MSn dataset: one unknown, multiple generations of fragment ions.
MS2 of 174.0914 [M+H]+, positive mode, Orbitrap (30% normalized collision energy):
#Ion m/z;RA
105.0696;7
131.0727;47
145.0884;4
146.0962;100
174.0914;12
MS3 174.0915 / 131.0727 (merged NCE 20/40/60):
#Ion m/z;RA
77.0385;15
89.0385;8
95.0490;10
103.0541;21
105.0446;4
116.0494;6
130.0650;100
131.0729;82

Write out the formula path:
C11H12NO+, minus C2H3O gives C9H9N+
What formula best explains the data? C11H11NO. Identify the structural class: Indoles and derivatives. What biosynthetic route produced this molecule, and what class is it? Alkaloids; Tryptophan alkaloids; Simple indole alkaloids. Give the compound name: 1,7-dimethyl-1H-indole-3-carbaldehyde. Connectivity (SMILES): Cc1cccc2c(C=O)cn(C)c12.
